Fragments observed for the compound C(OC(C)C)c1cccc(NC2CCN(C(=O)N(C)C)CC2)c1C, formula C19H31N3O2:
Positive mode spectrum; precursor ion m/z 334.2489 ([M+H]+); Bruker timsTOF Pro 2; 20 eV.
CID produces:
160.113;100 155.119;78 274.192;61 110.061;32 334.250;25 229.135;18 101.072;14 72.045;11 289.191;11 261.160;9 153.103;8 168.103;7 231.149;5 186.127;3 126.056;3
Ion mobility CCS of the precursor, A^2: 187.1
